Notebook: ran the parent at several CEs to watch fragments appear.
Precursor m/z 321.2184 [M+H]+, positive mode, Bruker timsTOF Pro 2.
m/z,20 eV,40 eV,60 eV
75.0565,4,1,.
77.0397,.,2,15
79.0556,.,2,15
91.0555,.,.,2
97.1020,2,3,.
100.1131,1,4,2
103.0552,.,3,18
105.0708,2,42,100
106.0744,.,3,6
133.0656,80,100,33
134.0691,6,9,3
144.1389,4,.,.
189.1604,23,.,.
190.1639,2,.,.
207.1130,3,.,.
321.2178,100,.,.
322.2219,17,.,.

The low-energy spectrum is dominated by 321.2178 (C18H29N2O3+), the high-energy spectrum by 105.0708 (C8H9+).
- Assign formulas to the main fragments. 189.1604 C9H21N2O2+, 133.0656 C9H9O+, 105.0708 C8H9+, 103.0552 C8H7+, 79.0556 C6H7+, 77.0397 C6H5+
- Assigned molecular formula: C18H28N2O3
- Inferred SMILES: CC(C)(C)C(CCO)NCC(=O)NC1CCOc2ccccc21
- State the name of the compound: N-(3,4-dihydro-2H-1-benzopyran-4-yl)-2-[(1-hydroxy-4,4-dimethylpentan-3-yl)amino]acetamide
